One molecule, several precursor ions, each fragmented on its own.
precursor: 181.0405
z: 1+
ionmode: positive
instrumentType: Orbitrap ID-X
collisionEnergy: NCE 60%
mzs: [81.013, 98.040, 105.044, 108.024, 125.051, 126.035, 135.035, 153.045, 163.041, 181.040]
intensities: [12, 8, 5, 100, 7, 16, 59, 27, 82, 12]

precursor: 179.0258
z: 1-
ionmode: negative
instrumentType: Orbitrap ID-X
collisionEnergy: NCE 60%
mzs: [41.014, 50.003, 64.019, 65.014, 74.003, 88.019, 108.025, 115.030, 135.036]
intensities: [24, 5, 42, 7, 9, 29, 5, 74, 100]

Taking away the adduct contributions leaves 180.0332 from 181.0405 as [M+H]+; 180.0331 from 179.0258 as [M-H]-.
Which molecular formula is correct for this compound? C8H5FN2O2. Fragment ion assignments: from the [M+H]+ precursor, 153.045 C7H6FN2O+; 135.035 C7H4FN2+. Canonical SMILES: O=C(O)c1cc(F)cc2[nH]cnc12.
